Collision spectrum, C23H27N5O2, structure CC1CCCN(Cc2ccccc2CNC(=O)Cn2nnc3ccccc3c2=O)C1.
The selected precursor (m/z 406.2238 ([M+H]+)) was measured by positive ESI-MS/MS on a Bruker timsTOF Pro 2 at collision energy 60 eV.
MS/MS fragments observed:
146.0605=39 <C9H8NO+>;
134.0606=11 <C8H8NO+>;
132.0814=15 <C9H10N+>;
132.0449=42 <C8H6NO+>;
120.0812=50 <C8H10N+>;
118.0656=42 <C8H8N+>;
105.0702=100 <C8H9+>;
105.0337=17;
103.0545=18 <C8H7+>;
91.0544=14 <C7H7+>;
77.0387=28 <C6H5+>
Collision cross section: 191.9
